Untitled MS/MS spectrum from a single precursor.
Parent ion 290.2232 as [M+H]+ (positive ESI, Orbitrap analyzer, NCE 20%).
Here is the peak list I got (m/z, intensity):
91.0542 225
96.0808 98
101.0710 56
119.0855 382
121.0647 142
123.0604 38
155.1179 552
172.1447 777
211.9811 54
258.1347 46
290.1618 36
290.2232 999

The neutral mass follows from [M+H]+ as 290.2232 - 1.0073 = 289.2159 Da.
Candidates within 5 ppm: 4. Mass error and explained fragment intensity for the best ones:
C17H27N3O +1.8 ppm, 94%
C14H28FN3O2 -2.2 ppm, 63%
C15H32NO2P -3.9 ppm, 4%
C16H32ClNO -4.6 ppm, 0%
With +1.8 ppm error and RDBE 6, C17H27N3O fits the fragments better than the alternatives.
Candidate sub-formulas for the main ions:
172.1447 C8H18N3O+, loss of C9H10
155.1179 C8H15N2O+, loss of C9H13N
119.0855 C9H11+, loss of C8H17N3O
101.0710 C4H9N2O+, loss of C13H19N
96.0808 C6H10N+, loss of C11H18N2O
91.0542 C7H7+, loss of C10H21N3O; benzyl/tropylium
Fragmentation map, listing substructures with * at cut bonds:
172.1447 *NC1CCN(CC(=O)NC)CC1
155.1179 *C1CCN(CC(=O)NC)CC1
119.0855 *C(CC)c1ccccc1
96.0808 *CN1CCC(*)CC1
All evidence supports C17H27N3O with the connectivity C(CC)(NC1CCN(CC(=O)NC)CC1)c1ccccc1.
Why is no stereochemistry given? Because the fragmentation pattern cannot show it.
